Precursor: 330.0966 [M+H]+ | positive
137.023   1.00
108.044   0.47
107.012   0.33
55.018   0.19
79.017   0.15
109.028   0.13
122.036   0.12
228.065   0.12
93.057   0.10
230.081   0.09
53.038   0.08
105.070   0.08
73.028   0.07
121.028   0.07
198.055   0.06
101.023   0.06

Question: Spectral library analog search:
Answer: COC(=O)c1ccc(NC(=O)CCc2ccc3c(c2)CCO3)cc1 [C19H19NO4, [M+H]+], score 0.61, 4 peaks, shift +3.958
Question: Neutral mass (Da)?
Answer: 329.0899
Question: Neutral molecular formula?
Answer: C17H15NO6
Question: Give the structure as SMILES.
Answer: O=C(O)CCC(=O)Nc1ccc(Oc2ccc3c(c2)OCO3)cc1
Question: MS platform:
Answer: Orbitrap ID-X
Question: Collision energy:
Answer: NCE 60%
